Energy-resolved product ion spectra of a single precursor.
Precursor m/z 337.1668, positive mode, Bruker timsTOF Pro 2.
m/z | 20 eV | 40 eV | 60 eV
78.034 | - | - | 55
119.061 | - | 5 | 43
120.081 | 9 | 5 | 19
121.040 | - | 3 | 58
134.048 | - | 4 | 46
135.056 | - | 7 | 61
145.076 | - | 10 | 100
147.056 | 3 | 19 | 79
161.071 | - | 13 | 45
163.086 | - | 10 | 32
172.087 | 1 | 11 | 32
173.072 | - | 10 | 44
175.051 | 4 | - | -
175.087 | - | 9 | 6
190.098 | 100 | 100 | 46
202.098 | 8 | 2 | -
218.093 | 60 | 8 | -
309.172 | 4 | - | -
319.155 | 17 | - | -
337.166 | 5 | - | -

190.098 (C10H12N3O+) dominates at low energy and 145.076 (C9H9N2+) at high energy.
PRECURSOR_TYPE: [M+H]+. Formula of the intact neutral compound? C19H20N4O2. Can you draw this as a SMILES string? CC1CN(c2ncccc2C(=O)N2CCc3ccccc32)CC(=O)N1.
